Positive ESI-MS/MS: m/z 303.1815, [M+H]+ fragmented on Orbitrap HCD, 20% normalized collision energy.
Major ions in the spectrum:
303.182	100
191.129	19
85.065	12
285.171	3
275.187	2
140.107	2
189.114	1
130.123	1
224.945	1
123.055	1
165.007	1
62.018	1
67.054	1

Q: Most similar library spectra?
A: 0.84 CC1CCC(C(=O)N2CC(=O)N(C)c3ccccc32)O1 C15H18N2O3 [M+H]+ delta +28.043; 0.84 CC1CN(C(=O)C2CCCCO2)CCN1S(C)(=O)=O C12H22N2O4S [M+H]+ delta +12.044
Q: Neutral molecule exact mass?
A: 302.1743
Q: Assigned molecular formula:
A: C16H22N4O2
Q: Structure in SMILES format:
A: O=C(C1CCCCO1)N1CC2CN(c3ncccn3)CC2C1
